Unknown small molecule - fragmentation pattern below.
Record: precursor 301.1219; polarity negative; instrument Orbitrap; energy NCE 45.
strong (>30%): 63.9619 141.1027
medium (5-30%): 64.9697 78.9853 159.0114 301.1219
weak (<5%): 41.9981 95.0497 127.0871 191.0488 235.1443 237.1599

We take [M-H]-, so the intact neutral weighs 301.1219 + 1.0073 = 302.1292 Da.
Filtering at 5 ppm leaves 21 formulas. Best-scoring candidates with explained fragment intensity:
C8H23ClN6O2S 0.0 ppm, 91%
C14H15FN6O +0.1 ppm, 47%
C11H24F2N2OS2 -2.1 ppm, 50%
C13H22N2O4S -2.8 ppm, 100%
C11H16F2N6O2 -3.7 ppm, 52%
The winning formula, C13H22N2O4S, shows a -2.8 ppm deviation and RDBE 4.
Can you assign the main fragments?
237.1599 C13H21N2O2-, loss of sulfur dioxide (O2S)
159.0114 C6H7O3S-, loss of C7H14N2O
141.1027 C7H13N2O-, loss of C6H8O3S
78.9853 CH3O2S-, loss of C12H18N2O2
64.9697 HO2S-, loss of C13H20N2O2
63.9619 O2S-, loss of C13H21N2O2
Cleaved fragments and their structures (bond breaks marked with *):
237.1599 *CCC(C*)CC(=O)NNC(=O)C1CCCCC1
159.0114 *C(=O)CC1CCS(=O)(=O)C1
141.1027 *NNC(=O)C1CCCCC1
Pretty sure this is O=C(CC1CCS(=O)(=O)C1)NNC(=O)C1CCCCC1 - formula checks out as C13H22N2O4S.
